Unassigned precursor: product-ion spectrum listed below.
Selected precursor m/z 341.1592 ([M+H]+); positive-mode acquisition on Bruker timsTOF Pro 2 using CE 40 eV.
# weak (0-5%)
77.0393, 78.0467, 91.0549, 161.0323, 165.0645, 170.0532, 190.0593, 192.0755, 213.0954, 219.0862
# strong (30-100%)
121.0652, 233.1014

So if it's [M+H]+, the molecule itself is 341.1592 - 1.0073 = 340.1519 Da.
formula_candidates=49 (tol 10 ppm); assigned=C16H19F3N4O; error=+2.4 ppm; rdbe=8
Consistent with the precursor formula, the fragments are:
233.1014 C9H12F3N4+, loss of C7H8O
190.0593 C7H7F3N3+, loss of C9H13NO
121.0652 C8H9O+, loss of C8H11F3N4; methoxybenzyl
Possible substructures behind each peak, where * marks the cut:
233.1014 *CN(C)c1nc(N(C)C)cc(C(F)(F)F)n1
190.0593 *c1nc(N(C)C)cc(C(F)(F)F)n1
121.0652 *Cc1ccc(OC)cc1
Here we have N2-[(4-methoxyphenyl)methyl]-N2,N4,N4-trimethyl-6-(trifluoromethyl)pyrimidine-2,4-diamine, C16H19F3N4O, whose SMILES is COc1ccc(CN(C)c2nc(N(C)C)cc(C(F)(F)F)n2)cc1.
